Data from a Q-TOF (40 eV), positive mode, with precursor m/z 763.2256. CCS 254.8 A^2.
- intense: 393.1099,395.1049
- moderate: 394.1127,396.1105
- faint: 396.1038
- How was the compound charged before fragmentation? [2M+Na]+
- What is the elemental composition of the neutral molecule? C19H19ClN4O2
